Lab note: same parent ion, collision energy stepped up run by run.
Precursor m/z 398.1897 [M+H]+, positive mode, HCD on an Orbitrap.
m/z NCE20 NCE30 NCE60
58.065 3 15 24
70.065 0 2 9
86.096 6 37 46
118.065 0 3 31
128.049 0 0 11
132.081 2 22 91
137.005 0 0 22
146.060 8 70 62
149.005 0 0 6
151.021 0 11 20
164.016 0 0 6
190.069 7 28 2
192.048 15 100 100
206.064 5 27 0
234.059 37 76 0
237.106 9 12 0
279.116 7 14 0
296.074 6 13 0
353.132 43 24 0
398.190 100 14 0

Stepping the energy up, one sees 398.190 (C22H28N3O2S+) lose its lead to 192.048 (C10H10NOS+).
1. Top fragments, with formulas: 353.132 C20H21N2O2S+; 296.074 C17H14NO2S+; 279.116 C14H19N2O2S+; 237.106 C12H17N2OS+; 234.059 C12H12NO2S+; 206.064 C11H12NOS+; 192.048 C10H10NOS+; 190.069 C11H12NS+
2. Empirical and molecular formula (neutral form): C22H27N3O2S
3. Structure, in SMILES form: N(CC)C(C)CNC(=O)c1ccccc1SCC(=O)N1CCc2ccccc21
